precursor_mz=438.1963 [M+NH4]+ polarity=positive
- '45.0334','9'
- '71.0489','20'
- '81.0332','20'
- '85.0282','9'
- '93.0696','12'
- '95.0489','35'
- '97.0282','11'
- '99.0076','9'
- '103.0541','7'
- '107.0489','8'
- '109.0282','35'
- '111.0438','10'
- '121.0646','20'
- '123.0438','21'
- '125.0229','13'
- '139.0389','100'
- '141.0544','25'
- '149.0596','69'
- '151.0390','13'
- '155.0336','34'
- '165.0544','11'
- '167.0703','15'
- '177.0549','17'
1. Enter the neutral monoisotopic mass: 420.1632
2. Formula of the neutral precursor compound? C18H28O11
3. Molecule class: Organooxygen compounds / Carbohydrates and carbohydrate conjugates
4. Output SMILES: COC(=O)C1=COC(OC2OC(CO)C(O)C(O)C2O)C2C(C)OC(OC)CC12
5. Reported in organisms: Cornus officinalis, Sarracenia purpurea, among others
6. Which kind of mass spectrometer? Orbitrap ID-X
7. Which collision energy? NCE 60%
